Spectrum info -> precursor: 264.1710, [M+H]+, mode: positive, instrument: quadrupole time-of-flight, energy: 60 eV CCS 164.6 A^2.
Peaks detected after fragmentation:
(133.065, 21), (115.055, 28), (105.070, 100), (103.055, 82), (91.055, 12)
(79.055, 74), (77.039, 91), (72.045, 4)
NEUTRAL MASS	263.1634
FORMULA	C14H21N3O2
RDBE	6
SMILES	CCc1ccccc1C(=O)NCCNC(=O)N(C)C
NAME	N-{2-[(dimethylcarbamoyl)amino]ethyl}-2-ethylbenzamide
